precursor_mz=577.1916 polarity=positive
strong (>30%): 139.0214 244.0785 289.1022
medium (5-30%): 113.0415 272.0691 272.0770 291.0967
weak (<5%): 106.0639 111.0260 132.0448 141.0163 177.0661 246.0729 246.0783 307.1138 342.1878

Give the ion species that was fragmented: [2M+H]+. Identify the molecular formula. C15H16N2O2S. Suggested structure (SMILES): Cc1cc(C(=O)Nc2ccc(CC(N)=O)cc2)c(C)s1. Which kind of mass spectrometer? Bruker timsTOF Pro 2. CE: 20/40/60 eV combined. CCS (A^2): 240.5.
